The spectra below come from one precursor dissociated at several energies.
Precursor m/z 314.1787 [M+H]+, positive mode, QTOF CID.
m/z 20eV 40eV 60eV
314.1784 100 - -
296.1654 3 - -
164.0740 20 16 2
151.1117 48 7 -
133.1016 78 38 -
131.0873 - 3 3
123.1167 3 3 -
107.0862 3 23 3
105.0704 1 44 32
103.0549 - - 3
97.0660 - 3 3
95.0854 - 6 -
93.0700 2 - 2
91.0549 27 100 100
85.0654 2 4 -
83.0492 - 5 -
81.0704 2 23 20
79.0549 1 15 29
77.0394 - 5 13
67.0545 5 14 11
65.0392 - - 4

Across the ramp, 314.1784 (C16H28NO3S+) is the base peak at the low end and 91.0549 (C7H7+) at the high end.
Question: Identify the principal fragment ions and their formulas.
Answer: 164.0740 C6H14NO2S+; 151.1117 C10H15O+; 133.1016 C10H13+; 107.0862 C8H11+; 105.0704 C8H9+; 91.0549 C7H7+; 81.0704 C6H9+; 79.0549 C6H7+
Question: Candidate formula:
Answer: C16H27NO3S
Question: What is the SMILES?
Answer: O=S1(=O)CCCCC1CNC(=O)C1CC1C1CCCCC1
